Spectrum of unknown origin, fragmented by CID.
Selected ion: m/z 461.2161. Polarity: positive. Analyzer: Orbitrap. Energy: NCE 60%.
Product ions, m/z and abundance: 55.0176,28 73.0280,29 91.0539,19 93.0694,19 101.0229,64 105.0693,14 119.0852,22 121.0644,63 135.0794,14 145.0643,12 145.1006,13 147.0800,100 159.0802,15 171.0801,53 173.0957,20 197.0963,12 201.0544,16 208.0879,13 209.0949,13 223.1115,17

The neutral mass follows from [M+H]+ as 461.2161 - 1.0073 = 460.2088 Da.
Mass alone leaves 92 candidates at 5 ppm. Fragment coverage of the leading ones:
C19H33N4O7P +0.3 ppm, 92%
C26H33FO4S +1.0 ppm, 97%
C19H25FN10O3 -1.5 ppm, 100%
C25H32O8 -1.9 ppm, 97%
Tie-break: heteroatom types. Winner C25H32O8 (-1.9 ppm, RDBE 10); runner-up C19H25FN10O3 needs more element kinds.
Main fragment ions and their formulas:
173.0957 C12H13O+, loss of C13H20O7
171.0801 C12H11O+, loss of C13H22O7
147.0800 C10H11O+, loss of C15H22O7
121.0644 C8H9O+, loss of C17H24O7
119.0852 C9H11+, loss of C16H22O8
101.0229 C4H5O3+, loss of C21H28O5
91.0539 C7H7+, loss of C18H26O8
73.0280 C3H5O2+, loss of C22H28O6
55.0176 C3H3O+, loss of C22H30O7
Output: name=Prednisolone hemisuccinate; formula=C25H32O8; smiles=CC12C=CC(=O)C=C1CCC1C2C(O)CC2(C)C1CCC2(O)C(=O)COC(=O)CCC(=O)O
